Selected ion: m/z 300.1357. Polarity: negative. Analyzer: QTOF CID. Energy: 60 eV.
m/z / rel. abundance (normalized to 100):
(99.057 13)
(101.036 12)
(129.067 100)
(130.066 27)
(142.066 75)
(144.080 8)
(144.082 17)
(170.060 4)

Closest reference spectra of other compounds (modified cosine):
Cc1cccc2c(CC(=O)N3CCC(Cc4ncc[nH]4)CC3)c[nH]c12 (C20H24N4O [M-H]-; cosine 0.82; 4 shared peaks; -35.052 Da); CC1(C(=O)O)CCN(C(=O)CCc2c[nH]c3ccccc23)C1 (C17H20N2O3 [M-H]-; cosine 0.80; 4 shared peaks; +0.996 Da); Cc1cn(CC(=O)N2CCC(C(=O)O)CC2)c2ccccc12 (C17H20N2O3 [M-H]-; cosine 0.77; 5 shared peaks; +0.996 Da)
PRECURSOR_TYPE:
[M-H]-
Anyone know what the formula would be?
C16H19N3O3
Functional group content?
amide, benzene ring, indole
Structure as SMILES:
Cc1ccc2c(CC(=O)NC3(C(N)=O)CCOC3)c[nH]c2c1
